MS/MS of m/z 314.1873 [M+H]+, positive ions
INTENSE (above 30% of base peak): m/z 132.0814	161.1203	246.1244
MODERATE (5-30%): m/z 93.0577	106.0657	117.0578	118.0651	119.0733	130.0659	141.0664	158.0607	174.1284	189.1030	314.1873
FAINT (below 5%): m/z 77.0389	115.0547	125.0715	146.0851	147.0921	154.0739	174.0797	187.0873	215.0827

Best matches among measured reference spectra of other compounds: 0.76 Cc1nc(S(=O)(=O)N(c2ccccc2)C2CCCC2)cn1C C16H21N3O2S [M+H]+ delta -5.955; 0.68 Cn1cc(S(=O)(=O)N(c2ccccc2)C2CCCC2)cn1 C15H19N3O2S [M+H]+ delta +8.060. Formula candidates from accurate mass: C13H26F3N3S (+0.2 ppm), C9H25FN7O2P (+2.8 ppm), C18H23N3O2 (+3.2 ppm); 26 CHNOPSFCl formulas within 10 ppm. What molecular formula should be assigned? C18H23N3O2. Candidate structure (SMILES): O=c1n(C)c(CN(c2ccccc2)C2CCCC2)cc(=O)n1C. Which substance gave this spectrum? 6-{[cyclopentyl(phenyl)amino]methyl}-1,3-dimethyl-1,2,3,4-tetrahydropyrimidine-2,4-dione. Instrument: Bruker timsTOF Pro 2. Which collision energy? 20/40/60 eV combined. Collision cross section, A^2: 175.1.
